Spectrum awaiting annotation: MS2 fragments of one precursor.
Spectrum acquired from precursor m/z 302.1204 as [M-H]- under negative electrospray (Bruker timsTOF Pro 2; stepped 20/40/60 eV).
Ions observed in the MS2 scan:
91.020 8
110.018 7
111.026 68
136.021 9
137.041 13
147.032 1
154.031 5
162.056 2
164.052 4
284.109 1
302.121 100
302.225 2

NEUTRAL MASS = 303.1271
FORMULA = C17H18FNO3
RDBE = 9
SMILES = CC(NC(=O)c1ccc(O)cc1F)C(O)Cc1ccccc1
